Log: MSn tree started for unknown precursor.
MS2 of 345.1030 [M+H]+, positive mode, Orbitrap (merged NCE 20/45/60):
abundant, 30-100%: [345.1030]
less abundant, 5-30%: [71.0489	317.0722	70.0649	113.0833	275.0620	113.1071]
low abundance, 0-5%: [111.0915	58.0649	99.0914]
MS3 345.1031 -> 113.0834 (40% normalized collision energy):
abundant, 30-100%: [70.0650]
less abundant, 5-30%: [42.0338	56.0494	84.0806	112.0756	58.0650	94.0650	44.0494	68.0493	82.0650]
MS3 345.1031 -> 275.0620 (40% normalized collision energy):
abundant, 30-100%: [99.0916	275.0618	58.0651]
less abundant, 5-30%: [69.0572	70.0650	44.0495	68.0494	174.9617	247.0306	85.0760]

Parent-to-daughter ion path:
C15H22ClN2O3S+ -(C9H11ClNO2S)-> C6H11NO+
C15H22ClN2O3S+ -(C4H6O)-> C11H16ClN2O2S+
What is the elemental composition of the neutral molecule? C15H21ClN2O3S
Elucidated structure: c1(S(=O)(=O)N2CCCN(C3CCOC3)CC2)cccc(Cl)c1
